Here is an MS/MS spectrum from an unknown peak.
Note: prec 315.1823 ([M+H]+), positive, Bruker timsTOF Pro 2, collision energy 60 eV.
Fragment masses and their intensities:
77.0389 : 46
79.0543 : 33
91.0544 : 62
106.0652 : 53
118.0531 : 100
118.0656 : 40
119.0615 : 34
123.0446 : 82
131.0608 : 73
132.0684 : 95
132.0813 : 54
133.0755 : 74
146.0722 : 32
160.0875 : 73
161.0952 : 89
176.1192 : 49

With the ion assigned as [M+H]+, the free molecule has mass 315.1823 - 1.0073 = 314.1750.
Elemental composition C17H22N4O2 (+2.4 ppm, RDBE 9), picked from 28 formulas within 10 ppm.
With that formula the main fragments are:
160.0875 C9H10N3+, loss of C8H13NO2
133.0755 C8H9N2+, loss of C9H14N2O2
132.0684 C8H8N2+, loss of C9H15N2O2
123.0446 C7H7O2+, loss of C10H16N4
118.0531 C7H6N2+, loss of C10H17N2O2
Annotated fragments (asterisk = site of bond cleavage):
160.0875 *CCC(*)c1ccc(N(C)C)nn1
123.0446 *C(=O)c1oc(C)cc1C
Note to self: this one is Cc1cc(C)c(C(=O)N2CCCC2c2ccc(N(C)C)nn2)o1, C17H22N4O2.
